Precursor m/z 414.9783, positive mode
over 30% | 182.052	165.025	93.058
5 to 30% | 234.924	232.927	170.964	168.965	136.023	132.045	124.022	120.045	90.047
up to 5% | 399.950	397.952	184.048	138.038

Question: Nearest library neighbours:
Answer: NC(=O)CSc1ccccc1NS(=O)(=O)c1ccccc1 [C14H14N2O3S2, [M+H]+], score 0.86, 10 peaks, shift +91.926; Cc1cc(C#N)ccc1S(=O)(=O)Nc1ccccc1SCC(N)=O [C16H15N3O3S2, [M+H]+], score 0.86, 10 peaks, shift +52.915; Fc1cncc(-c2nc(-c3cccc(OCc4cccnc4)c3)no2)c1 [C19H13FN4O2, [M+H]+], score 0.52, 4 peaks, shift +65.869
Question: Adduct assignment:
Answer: [M+H]+
Question: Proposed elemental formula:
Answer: C15H15BrN2O3S2
Question: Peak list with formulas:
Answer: 232.927 C7H6BrO2S+, 182.052 C8H10N2OS+, 136.023 C7H6NS+, 124.022 C6H6NS+, 93.058 C6H7N+
Question: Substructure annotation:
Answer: amide; aniline nitrogen; sulfonamide; thioether; benzene ring; aryl bromide
Question: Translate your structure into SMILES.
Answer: c1cccc(NS(=O)(=O)c2ccc(C)cc2Br)c1SCC(N)=O
Question: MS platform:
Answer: Bruker timsTOF Pro 2
Question: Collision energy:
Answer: 20/40/60 eV combined
Question: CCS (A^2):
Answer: 179.7
